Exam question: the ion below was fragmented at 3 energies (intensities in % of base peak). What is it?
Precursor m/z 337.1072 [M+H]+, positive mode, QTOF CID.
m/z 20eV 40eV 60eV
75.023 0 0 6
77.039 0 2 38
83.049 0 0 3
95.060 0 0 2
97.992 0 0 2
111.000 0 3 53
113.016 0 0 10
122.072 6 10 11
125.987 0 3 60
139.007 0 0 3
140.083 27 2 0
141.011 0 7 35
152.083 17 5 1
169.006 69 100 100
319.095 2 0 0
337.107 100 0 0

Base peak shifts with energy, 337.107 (C15H18ClN4O3+) first, then 169.006 (C8H6ClO2+) at the top of the ramp.
FRAGMENTS	169.006 C8H6ClO2+, 152.083 C7H10N3O+, 141.011 C7H6ClO+, 140.083 C6H10N3O+, 122.072 C6H8N3+, 113.016 C6H6Cl+, 111.000 C6H4Cl+, 77.039 C6H5+
FORMULA	C15H17ClN4O3
SMILES	COc1ccc(C(=O)NCC2CCOC2c2ncn[nH]2)cc1Cl
